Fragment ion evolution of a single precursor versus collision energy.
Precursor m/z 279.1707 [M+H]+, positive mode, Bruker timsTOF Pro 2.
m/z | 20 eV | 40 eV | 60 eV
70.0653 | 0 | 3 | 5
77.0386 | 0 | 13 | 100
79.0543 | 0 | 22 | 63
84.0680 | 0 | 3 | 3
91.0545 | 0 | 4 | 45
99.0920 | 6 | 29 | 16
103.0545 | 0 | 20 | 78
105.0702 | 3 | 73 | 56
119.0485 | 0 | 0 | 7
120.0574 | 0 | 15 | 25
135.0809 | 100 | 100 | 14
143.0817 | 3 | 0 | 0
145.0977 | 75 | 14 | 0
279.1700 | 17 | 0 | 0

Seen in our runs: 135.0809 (C9H11O+) tops the low-energy scan, 77.0386 (C6H5+) tops the high-energy scan.
FRAGMENTS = 145.0977 C6H13N2O2+; 135.0809 C9H11O+; 120.0574 C8H8O+; 105.0702 C8H9+; 103.0545 C8H7+; 99.0920 C5H11N2+; 91.0545 C7H7+; 79.0543 C6H7+
FORMULA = C15H22N2O3
NAME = 2-{4-[1-(3-methoxyphenyl)ethyl]piperazin-1-yl}acetic acid
SMILES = COc1cccc(C(C)N2CCN(CC(=O)O)CC2)c1
